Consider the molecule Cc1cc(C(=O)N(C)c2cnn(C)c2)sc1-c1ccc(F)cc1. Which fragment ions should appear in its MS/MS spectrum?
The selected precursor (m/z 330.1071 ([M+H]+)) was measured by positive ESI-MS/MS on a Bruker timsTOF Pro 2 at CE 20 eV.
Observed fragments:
330.1079,100
219.0279,84
138.0667,56
110.0720,31
CCS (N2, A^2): 177.6
